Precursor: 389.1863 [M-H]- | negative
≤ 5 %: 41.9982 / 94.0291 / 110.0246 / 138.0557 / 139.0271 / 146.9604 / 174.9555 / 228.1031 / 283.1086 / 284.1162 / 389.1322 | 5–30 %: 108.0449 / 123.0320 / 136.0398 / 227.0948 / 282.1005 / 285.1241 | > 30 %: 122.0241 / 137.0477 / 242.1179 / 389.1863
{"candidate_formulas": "C20H30F3O2P (+0.1 ppm), C24H26N2O3 (-2.0 ppm), C18H31ClF4O2 (-3.3 ppm), C18H31ClN2O5 (+3.7 ppm), C17H26N8OS (-3.7 ppm); 40 CHNOPSFCl formulas within 5 ppm", "formula": "C24H26N2O3", "fragments": "242.1179 C15H16NO2-; 137.0477 C7H7NO2-; 122.0241 C6H4NO2-", "smiles": "Cc1ccc(COc2cn(CC(=O)NCCc3ccccc3)c(C)cc2=O)cc1", "instrument": "Orbitrap ID-X", "collision_energy": "NCE 20/30/60 merged"}
